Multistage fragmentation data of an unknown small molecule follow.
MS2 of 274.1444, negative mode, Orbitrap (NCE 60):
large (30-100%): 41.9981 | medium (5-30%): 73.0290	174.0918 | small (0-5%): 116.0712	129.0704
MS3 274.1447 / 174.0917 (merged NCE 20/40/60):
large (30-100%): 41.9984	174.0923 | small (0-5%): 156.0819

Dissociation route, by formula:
C16H20NO3-, minus C5H8O2 gives C11H12NO-
{"adduct": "[M-H]-", "formula": "C16H21NO3", "smiles": "CC(NC(=O)C1CCc2ccccc2C1)C(C)C(=O)O"}
